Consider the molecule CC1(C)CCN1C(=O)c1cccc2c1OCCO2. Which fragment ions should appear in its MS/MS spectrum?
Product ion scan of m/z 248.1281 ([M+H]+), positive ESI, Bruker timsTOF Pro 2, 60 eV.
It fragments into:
77.0385/29
79.0180/10
79.0543/11
91.0181/7
107.0130/100
107.0494/12
137.0237/9
163.0390/27
